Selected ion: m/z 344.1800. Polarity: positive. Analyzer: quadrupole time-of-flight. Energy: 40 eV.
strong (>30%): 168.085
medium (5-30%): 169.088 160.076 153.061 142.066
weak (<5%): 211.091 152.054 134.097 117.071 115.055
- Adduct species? [M+H]+
- Formula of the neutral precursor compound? C19H25N3OS
- Molecular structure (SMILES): CC(NC(=O)N1CCc2ccccc2C1)c1nc(C(C)(C)C)cs1
- What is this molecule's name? N-[1-(4-tert-butyl-1,3-thiazol-2-yl)ethyl]-1,2,3,4-tetrahydroisoquinoline-2-carboxamide
